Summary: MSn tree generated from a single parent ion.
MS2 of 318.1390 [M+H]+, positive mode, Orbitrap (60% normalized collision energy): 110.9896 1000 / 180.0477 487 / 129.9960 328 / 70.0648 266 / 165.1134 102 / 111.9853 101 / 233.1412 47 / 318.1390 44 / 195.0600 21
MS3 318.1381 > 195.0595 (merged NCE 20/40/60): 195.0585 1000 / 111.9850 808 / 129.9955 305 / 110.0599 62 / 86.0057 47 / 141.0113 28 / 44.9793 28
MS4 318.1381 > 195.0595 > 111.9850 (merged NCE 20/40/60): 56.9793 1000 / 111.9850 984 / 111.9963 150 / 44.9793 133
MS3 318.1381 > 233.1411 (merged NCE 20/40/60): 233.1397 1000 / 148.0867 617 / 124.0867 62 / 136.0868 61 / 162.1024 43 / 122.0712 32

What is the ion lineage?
C15H20N5OS+ -(C6H9N3)-> C9H11N2OS+
Which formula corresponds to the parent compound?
C15H19N5OS
Annotation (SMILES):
CN(C)c1cc(N2CCN(C(=O)c3cccs3)CC2)cnn1
